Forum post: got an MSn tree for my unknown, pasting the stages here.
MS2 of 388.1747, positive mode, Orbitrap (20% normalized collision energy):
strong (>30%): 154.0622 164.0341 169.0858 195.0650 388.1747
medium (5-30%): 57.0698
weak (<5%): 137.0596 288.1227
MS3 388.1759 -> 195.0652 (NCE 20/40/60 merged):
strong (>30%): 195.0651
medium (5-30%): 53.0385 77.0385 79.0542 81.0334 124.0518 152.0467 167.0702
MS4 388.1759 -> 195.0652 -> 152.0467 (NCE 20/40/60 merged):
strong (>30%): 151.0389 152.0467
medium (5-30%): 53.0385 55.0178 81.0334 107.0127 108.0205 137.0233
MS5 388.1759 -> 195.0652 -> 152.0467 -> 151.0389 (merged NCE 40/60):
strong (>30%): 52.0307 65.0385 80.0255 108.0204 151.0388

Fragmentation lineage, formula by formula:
C21H26NO6+ -(C11H15NO2)-> C10H11O4+ -(C2H3O)-> C8H8O3+ -(H)-> C8H7O3+
Question: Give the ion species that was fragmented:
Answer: [M+H]+
Question: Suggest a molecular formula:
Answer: C21H25NO6
Question: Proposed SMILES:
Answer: COc1cc(C(=O)Nc2ccc(C(=O)OCC(C)C)cc2)cc(OC)c1OC
